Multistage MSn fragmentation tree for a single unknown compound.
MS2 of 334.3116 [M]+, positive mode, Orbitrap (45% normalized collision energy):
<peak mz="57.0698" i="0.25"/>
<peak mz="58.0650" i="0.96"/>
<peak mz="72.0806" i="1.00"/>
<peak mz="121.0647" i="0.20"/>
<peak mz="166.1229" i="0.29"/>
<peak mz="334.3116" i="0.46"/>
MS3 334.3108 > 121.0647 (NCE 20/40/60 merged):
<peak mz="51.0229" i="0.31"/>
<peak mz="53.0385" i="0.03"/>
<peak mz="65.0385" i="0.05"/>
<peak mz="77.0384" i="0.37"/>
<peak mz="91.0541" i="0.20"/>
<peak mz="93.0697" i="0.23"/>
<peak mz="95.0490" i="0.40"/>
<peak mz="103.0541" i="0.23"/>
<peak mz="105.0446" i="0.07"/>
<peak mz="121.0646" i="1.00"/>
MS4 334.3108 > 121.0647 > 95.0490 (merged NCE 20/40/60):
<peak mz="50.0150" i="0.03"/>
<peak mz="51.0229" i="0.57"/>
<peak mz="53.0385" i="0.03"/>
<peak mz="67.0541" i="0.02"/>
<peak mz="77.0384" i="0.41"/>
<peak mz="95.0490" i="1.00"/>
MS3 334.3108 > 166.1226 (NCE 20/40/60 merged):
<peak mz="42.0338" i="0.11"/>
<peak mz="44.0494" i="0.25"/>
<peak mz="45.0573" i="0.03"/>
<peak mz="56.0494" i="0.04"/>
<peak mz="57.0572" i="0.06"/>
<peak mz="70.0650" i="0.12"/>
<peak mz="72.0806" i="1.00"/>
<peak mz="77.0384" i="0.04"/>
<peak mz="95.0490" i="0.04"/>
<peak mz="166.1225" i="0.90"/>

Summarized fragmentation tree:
C22H40NO+ -(C14H31N)-> C8H9O+ -(C2H2)-> C6H7O+
C22H40NO+ -(C12H24)-> C10H16NO+
Top-ranked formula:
C22H40NO+
Predicted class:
Benzenoids > Phenol ethers
Proposed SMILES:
CCCCCCCCCCCC[N+](C)(C)CCOc1ccccc1
Annotated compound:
Domiphen
